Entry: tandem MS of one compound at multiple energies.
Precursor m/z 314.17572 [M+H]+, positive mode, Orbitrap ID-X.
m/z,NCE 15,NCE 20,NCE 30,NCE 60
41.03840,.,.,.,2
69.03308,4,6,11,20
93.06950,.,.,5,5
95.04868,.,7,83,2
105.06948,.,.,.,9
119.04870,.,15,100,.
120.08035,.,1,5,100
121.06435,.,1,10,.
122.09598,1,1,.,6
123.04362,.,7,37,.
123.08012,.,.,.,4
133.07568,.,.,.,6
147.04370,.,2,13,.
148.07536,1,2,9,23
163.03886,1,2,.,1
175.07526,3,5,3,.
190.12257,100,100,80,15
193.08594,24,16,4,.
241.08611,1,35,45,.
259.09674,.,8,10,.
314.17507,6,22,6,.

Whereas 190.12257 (C12H16NO+) is the most intense fragment under gentle conditions, 120.08035 (C8H10N+) prevails under harsh ones.
fragments: 193.08594 C11H13O3+, 190.12257 C12H16NO+, 148.07536 C9H10NO+, 147.04370 C9H7O2+, 123.04362 C7H7O2+, 121.06435 C8H9O+, 120.08035 C8H10N+, 119.04870 C8H7O+
formula: C19H23NO3
smiles: COc1ccccc1OCCCC(=O)Nc1ccc(C)c(C)c1
